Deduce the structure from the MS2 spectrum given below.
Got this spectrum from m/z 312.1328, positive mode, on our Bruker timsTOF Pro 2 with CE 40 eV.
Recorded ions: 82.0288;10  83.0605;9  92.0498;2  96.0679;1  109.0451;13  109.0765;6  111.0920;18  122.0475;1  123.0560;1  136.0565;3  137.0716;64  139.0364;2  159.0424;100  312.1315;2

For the [M+H]+ case the neutral comes to 312.1328 - 1.0073 = 311.1255 Da.
Accurate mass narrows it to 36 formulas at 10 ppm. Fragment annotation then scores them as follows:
C10H14FN9O2 +0.2 ppm, 100%
C12H17F4N3O2 -0.5 ppm, 100%
C15H16F3N3O +3.1 ppm, 100%
Fragments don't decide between C15H16F3N3O and C10H14FN9O2 here. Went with C15H16F3N3O (+3.1 ppm, RDBE 8).
Annotated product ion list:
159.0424 C8H6F3+, loss of C7H11N3O
137.0716 C7H9N2O+, loss of C8H8F3N
111.0920 C6H11N2+, loss of C9H6F3NO
109.0765 C6H9N2+, loss of C9H8F3NO
109.0451 C7H6F+, loss of C8H11F2N3O
83.0605 C4H7N2+, loss of C11H10F3NO
What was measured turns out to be CCc1nn(C)cc1C(=O)NCc1ccccc1C(F)(F)F, i.e. C15H16F3N3O.
